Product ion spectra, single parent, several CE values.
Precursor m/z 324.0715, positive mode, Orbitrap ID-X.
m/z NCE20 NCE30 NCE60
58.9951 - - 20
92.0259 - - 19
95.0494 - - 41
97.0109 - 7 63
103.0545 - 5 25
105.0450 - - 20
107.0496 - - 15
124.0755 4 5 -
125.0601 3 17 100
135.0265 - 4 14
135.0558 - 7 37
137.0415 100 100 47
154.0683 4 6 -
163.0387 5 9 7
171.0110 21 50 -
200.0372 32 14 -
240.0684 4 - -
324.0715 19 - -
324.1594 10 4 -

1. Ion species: [M+H]+
2. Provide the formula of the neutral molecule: C15H17NO3S2
3. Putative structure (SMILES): COc1cccc(S(=O)(=O)N2CCC(c3cccs3)C2)c1
